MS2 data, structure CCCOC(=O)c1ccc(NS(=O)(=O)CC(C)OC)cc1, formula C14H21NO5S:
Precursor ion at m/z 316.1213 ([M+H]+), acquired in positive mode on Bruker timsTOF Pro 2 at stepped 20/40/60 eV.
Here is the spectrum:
ProductMz	73.0647	77.0398	91.0523	92.0476	92.0518	106.0298	108.0424	120.0436	120.0479	138.0542	138.0578	147.0883	148.0173	148.0228	150.0580	152.0296	152.0320	178.0862	206.0288	256.0640
Height	64	77	86	73	178	78	143	1000	351	66	111	65	150	320	77	72	68	66	95	66
CCS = 176.3
